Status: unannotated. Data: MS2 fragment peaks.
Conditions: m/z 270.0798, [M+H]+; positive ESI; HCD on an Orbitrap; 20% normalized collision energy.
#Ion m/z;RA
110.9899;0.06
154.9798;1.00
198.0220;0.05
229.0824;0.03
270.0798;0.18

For [M+H]+ the neutral molecule weighs 270.0798 - 1.0073 = 269.0725.
How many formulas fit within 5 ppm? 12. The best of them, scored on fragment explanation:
C10H9F2N5O2 +0.3 ppm, 5%
C12H15NO4S +1.3 ppm, 98%
C10H17F2NOS2 +2.1 ppm, 93%
C13H8FN5O +4.6 ppm, 5%
On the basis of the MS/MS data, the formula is C12H15NO4S (+1.3 ppm; 6 rings and double bonds).
Diagnostic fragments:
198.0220 C8H8NO3S+, loss of C4H8O
154.9798 C6H3O3S+, loss of C6H13NO
110.9899 C5H3OS+, loss of C7H13NO3
Formula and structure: C12H15NO4S; N1(C(=O)c2ccc(C(=O)O)s2)CCOCC1CC
